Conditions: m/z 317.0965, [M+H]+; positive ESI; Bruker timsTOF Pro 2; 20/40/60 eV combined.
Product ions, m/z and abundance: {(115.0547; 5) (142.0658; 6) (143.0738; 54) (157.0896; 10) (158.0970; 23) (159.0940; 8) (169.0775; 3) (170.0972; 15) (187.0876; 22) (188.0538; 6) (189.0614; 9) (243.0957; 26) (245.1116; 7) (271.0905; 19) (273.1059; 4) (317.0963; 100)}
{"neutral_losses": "CH2O2 (formic acid (or H2O + CO)) to 271.0905", "formula": "C16H16N2O3S", "smiles": "Cc1cc(C(=O)NC2(C(=O)O)CCSC2)c2ccccc2n1"}
